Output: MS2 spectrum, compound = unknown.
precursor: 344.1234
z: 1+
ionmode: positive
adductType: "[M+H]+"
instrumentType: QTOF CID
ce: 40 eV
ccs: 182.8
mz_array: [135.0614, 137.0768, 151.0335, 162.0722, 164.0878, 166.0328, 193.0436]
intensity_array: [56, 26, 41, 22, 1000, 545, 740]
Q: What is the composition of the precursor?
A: C18H19FN3OS+
Q: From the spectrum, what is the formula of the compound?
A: C18H18FN3OS
Q: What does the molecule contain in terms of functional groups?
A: tertiary amine; benzene ring; thiophene; pyrimidine; aryl fluoride
Q: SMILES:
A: Cc1sc2nc(CN3CCc4ccc(F)cc4C3)[nH]c(=O)c2c1C
